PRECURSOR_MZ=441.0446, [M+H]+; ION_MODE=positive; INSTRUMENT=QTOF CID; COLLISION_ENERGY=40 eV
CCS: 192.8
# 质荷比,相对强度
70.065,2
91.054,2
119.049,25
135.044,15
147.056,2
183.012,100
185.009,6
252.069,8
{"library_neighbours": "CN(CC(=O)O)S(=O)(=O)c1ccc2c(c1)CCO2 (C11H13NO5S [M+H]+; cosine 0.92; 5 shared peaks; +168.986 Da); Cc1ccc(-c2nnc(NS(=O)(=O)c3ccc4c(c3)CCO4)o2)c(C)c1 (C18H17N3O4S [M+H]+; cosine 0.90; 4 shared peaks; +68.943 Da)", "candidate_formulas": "C11H17F4N4O4PS2 (+1.9 ppm), C19H18Cl2N2O4S (+2.0 ppm), C19H5FN10OS (+4.7 ppm), C18H6F6N4O3 (+6.6 ppm); 382 CHNOPSFCl formulas within 10 ppm", "formula": "C19H18Cl2N2O4S", "diagnostic_ions": "70.065 = pyrrolinium (proline/pyrrolidine immonium)", "smiles": "O=C(Nc1cc(Cl)ccc1Cl)C1CCCN1S(=O)(=O)c1ccc2c(c1)CCO2"}
